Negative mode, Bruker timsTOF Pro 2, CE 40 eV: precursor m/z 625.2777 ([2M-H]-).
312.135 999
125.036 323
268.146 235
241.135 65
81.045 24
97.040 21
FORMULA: C17H19N3O3
FRAGMENTS: 312.135 C17H18N3O3-, 268.146 C16H18N3O-, 125.036 C5H5N2O2-
GROUPS: carboxylic acid, amide, benzene ring, pyrazole
SMILES: Cn1nc(C(=O)O)cc1C(=O)NC1CC(C)(c2ccccc2)C1
NAME: 1-methyl-5-[(3-methyl-3-phenylcyclobutyl)carbamoyl]-1H-pyrazole-3-carboxylic acid
